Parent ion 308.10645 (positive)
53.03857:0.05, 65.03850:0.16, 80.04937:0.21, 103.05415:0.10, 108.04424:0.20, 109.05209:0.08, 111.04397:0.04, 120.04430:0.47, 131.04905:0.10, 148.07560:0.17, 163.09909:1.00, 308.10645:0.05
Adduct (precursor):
[M+H]+
Possible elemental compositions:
C14H17N3O3S (+0.4 ppm), C9H20F2NO6P (-1.5 ppm), C10H20ClF2NO5 (-2.1 ppm), C11H18FN3O4S (-3.4 ppm), C8H20Cl2FN5O2 (+4.4 ppm); 24 CHNOPSFCl formulas within 5 ppm
Best-fit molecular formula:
C14H17N3O3S
Parent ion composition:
C14H18N3O3S+
Major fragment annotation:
163.09909 C10H13NO+, 120.04430 C7H6NO+, 80.04937 C5H6N+
Double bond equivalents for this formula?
8
Functional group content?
aniline nitrogen, sulfonamide, benzene ring, imidazole
Connectivity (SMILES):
c1cccc2c1OC(CC)CN2S(=O)(=O)c1cn(C)cn1
Exam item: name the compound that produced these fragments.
2-ethyl-4-[(1-methyl-1H-imidazol-4-yl)sulfonyl]-3,4-dihydro-2H-1,4-benzoxazine
Instrument:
Orbitrap ID-X, MSn scans merged into one pseudo-MS2
Which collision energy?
merged NCE 20/30/40/60
